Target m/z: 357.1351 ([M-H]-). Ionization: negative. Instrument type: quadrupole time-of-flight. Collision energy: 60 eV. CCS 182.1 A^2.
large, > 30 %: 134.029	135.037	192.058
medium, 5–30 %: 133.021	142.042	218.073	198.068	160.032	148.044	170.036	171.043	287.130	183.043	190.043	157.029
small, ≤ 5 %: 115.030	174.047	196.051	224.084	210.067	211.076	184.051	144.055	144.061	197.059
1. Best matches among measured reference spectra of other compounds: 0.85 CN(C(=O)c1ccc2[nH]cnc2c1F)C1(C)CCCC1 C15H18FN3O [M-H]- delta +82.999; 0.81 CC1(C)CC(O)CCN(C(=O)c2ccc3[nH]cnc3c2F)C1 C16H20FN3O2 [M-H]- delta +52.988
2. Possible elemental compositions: C16H18F4N4O (+2.0 ppm), C18H24F2O3S (+2.7 ppm), C10H20F2N6O6 (+3.2 ppm), C9H15F5N10 (+6.3 ppm); 80 CHNOPSFCl formulas within 10 ppm
3. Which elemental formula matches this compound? C16H18F4N4O
4. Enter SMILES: CN(C(=O)c1ccc2[nH]cnc2c1F)C1CCN(CC(F)(F)F)CC1
